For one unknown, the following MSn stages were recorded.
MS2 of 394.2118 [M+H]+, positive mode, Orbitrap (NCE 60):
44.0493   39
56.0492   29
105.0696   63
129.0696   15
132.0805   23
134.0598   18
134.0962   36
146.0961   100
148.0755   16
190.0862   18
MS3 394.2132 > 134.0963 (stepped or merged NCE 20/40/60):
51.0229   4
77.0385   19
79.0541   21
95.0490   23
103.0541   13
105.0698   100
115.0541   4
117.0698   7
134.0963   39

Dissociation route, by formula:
C23H28N3O3+ -(C14H16N2O3)-> C9H12N+
1. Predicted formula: C23H27N3O3
2. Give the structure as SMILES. O=C1NCCCN(CCC(=O)N2CCOc3ccccc32)C1Cc1ccccc1
